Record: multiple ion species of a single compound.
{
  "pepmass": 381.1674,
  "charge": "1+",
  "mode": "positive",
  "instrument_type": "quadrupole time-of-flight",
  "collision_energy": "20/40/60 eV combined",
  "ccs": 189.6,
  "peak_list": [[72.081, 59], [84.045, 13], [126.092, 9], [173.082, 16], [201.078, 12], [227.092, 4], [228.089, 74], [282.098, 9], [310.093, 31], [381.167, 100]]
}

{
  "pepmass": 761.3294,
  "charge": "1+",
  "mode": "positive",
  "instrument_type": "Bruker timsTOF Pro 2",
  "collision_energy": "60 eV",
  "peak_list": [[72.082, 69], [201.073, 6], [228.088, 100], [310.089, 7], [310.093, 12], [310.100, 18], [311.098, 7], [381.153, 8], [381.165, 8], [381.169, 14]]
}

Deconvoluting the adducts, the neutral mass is 380.1601 from 381.1674 as [M+H]+; 380.1611 from 761.3294 as [2M+H]+.
Empirical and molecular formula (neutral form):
C19H20N6O3
Identify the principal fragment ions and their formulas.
from the [M+H]+ precursor, 310.093 C15H12N5O3+; 228.089 C11H10N5O+; 126.092 C7H12NO+; 84.045 C4H6NO+; 72.081 C4H10N+
Identify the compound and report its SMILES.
n1cc2c(=O)[nH]cnc2n1-c1ccc(NC(=O)C2CC(=O)N(CCC)C2)cc1
Common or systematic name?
5-oxo-N-(4-{4-oxo-1H,4H,5H-pyrazolo[3,4-d]pyrimidin-1-yl}phenyl)-1-propylpyrrolidine-3-carboxamide
